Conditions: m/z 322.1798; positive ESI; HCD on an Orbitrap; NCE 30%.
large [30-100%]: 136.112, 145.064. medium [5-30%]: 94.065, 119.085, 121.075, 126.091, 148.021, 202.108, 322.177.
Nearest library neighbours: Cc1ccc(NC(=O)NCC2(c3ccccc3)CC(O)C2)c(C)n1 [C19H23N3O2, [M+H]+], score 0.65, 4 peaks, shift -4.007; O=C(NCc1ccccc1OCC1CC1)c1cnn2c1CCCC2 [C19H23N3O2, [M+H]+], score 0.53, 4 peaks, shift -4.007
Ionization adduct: [M+H]+
Determine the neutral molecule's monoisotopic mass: 321.1729
Determine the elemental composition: C21H23NO2
